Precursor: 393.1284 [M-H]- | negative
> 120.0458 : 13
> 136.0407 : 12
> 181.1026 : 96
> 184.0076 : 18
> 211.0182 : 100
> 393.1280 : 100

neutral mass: 394.1351
formula: C22H22N2O3S
fragments: 211.0182 C8H7N2O3S-; 184.0076 C7H6NO3S-; 181.1026 C14H13-
smiles: CC(CNS(=O)(=O)c1ccc(C(N)=O)cc1)(c1ccccc1)c1ccccc1
instrument: Bruker timsTOF Pro 2
collision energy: stepped 20/40/60 eV
ccs: 199.1
